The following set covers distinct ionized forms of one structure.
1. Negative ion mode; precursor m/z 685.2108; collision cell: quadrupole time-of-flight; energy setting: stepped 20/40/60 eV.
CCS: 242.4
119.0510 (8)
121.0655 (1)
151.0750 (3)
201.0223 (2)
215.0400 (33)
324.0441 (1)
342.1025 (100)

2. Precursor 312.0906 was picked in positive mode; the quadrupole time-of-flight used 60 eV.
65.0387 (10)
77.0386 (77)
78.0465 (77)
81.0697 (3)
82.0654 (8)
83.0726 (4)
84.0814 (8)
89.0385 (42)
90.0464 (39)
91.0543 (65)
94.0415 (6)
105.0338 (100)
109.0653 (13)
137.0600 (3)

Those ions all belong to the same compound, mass 343.1090 from 685.2108 as [2M-H]-; 343.1095 from 312.0906 as [M+H-CH3OH]+.
1. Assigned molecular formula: C15H21NO6S
2. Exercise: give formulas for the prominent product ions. from the [M+H-CH3OH]+ precursor, 105.0338 C7H5O+; 91.0543 C7H7+; 89.0385 C7H5+; 78.0465 C6H6+; 77.0386 C6H5+
3. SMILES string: COCc1ccc(OC)c(S(=O)(=O)N2CCCCC2C(=O)O)c1
